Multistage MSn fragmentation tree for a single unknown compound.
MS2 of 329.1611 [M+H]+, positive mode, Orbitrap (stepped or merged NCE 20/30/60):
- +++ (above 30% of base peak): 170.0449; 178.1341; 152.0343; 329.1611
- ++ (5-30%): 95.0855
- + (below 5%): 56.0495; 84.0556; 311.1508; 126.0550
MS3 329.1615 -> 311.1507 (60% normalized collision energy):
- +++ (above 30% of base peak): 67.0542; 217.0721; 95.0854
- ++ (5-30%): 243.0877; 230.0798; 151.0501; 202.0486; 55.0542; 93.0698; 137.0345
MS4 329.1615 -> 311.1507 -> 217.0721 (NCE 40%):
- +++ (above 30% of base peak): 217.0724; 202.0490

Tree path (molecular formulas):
C17H21N4O3+ -(H2O)-> C17H19N4O2+ -(C7H10)-> C10H9N4O2+
FORMULA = C17H20N4O3
SMILES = COc1cc[nH]c(=O)c1C(=O)Nc1cc(C2CC3CCC2C3)[nH]n1
